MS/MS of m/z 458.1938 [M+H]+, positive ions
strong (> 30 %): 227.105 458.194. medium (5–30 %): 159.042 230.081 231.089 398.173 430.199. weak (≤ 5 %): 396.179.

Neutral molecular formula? C26H26F3NO3
Losses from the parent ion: CO (carbon monoxide) to 430.199, C2H4O2 (acetic acid) to 398.173
Structure, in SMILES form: O=C(O)CC1CCc2c1[nH]c1ccc(OCc3ccc(C4CCCC4)c(C(F)(F)F)c3)cc21
Compound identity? Etrasimod
Instrument: Orbitrap ID-X
Which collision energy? 20% (normalized)
